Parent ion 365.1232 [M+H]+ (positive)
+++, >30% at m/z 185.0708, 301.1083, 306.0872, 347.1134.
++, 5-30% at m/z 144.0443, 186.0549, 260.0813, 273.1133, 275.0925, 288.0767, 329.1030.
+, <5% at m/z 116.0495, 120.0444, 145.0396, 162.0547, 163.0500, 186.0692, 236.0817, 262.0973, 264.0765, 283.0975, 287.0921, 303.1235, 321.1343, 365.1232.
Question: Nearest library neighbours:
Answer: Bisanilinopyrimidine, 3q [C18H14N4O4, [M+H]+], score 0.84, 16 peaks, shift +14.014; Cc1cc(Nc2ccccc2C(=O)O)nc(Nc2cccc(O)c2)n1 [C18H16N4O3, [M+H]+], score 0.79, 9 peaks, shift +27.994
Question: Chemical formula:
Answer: C19H16N4O4
Question: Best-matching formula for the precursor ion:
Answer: C19H17N4O4+
Question: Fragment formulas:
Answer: 347.1134 C19H15N4O3+; 329.1030 C19H13N4O2+; 301.1083 C18H13N4O+; 288.0767 C17H10N3O2+; 273.1133 C17H13N4+
Question: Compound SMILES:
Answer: Cc1cc(Nc2ccccc2C(=O)O)nc(Nc2cccc(C(=O)O)c2)n1
Question: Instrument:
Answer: Orbitrap ID-X
Question: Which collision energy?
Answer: NCE 45%
